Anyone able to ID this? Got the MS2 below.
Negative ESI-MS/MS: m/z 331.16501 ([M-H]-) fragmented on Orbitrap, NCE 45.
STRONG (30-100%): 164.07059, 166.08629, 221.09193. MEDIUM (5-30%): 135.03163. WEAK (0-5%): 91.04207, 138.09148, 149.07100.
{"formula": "C18H24N2O4", "groups": "ester, amide, benzene ring", "smiles": "c1ccc(C(=O)OCC)cc1NC(=O)CNC(=O)C1CCCCC1"}
